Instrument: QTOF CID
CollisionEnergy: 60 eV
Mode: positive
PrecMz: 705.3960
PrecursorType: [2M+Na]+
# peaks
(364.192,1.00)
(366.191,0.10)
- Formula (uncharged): C18H31NO3S
- What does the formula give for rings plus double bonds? 4
